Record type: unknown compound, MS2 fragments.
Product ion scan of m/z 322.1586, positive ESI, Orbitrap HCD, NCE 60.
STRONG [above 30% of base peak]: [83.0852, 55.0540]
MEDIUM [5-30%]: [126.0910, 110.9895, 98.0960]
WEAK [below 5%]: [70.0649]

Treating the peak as [M+H]+ leaves a neutral of 322.1586 - 1.0073 = 321.1513 Da.
Formula: C16H23N3O2S, +0.7 ppm, RDBE 7 (one of 17 candidates at 5 ppm).
Going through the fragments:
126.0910 C7H12NO+, loss of C9H12N2OS
110.9895 C5H3OS+, loss of C11H21N3O
98.0960 C6H12N+, loss of C10H12N2O2S
83.0852 C6H11+, loss of C10H13N3O2S
70.0649 C4H8N+, loss of C12H16N2O2S
55.0540 C4H7+, loss of C12H17N3O2S
Conclusion: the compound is O=C(c1cccs1)N1CCN(C(=O)N2CCCCCC2)CC1, formula C16H23N3O2S.
